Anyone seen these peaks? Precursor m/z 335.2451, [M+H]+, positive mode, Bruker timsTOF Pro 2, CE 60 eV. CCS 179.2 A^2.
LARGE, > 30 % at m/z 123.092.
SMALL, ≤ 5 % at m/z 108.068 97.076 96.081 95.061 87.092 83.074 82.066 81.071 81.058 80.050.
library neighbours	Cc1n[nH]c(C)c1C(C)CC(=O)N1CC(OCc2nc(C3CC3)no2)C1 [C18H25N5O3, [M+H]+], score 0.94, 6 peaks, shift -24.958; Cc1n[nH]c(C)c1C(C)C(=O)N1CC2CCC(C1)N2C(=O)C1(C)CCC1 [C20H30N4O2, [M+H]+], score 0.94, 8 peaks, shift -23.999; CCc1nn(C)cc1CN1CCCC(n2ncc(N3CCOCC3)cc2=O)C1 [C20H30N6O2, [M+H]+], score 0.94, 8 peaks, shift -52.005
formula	C18H30N4O2
precursor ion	C18H31N4O2+
fragments	123.092 C7H11N2+, 87.092 C4H11N2+, 82.066 C5H8N+
groups	amide, piperazine, pyrazole
smiles	[nH]1nc(C)c(C(C)C(=O)N2CCN(C(=O)CCC(C)C)CC2)c1C
name	1-{4-[2-(3,5-dimethyl-1H-pyrazol-4-yl)propanoyl]piperazin-1-yl}-4-methylpentan-1-one
